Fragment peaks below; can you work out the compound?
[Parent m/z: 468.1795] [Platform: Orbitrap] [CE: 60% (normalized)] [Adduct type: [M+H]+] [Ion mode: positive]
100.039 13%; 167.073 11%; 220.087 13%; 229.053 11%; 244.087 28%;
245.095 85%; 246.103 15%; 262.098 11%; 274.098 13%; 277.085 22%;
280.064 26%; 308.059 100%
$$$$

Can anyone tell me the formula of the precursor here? C24H27ClN5O3+. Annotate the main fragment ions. 308.059 C17H11ClN3O+; 280.064 C16H11ClN3+; 277.085 C13H14ClN4O+; 246.103 C16H12N3+; 244.087 C16H10N3+. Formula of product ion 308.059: C17H11ClN3O+. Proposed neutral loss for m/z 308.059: C7H16N2O2. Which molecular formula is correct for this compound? C24H26ClN5O3. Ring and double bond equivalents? 14. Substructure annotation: amide, aniline nitrogen, benzene ring, pyrimidine, aryl chloride. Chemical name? Citarinostat. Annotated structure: O=C(CCCCCCNC(=O)c1cnc(N(c2ccccc2)c2ccccc2Cl)nc1)NO.
